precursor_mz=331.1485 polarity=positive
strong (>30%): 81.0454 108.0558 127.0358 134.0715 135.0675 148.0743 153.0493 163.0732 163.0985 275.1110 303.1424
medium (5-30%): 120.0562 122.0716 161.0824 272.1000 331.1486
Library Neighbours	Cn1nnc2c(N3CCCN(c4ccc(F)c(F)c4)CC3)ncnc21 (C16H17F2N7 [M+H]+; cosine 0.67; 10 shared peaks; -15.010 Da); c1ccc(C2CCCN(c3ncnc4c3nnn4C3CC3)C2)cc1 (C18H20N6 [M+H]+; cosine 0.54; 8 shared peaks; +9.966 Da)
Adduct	[M+H]+
Formula	C16H16F2N6
Fragments	163.0732 C6H7N6+, 127.0358 C7H5F2+
Rdbe	11
Smiles	Cn1nnc2c(N3CCCC(c4ccc(F)c(F)c4)C3)ncnc21
Instrument	Bruker timsTOF Pro 2
Collision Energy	40 eV
Ccs	173.9
